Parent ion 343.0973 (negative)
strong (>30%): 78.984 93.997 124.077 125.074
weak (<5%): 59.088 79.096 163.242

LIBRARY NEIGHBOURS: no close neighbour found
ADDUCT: [M-H]-
CANDIDATE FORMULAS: C14H17F5O4 (-0.4 ppm), C14H20N2O6S (+1.1 ppm), C11H18F2N2O8 (+4.2 ppm), C13H25ClO6S (-4.2 ppm), C10H13F5N6O2 (+7.4 ppm); 91 CHNOPSFCl formulas within 10 ppm
FORMULA: C14H20N2O6S
PRECURSOR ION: C14H19N2O6S-
FRAGMENTS: 124.077 C7H10NO-, 93.997 CH4NO2S-, 78.984 CH3O2S-
SMILES: Cc1oc(CN(C)C(=O)C2CCCN2S(C)(=O)=O)cc1C(=O)O
INSTRUMENT: Bruker timsTOF Pro 2
COLLISION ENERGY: 60 eV
CCS: 198.0
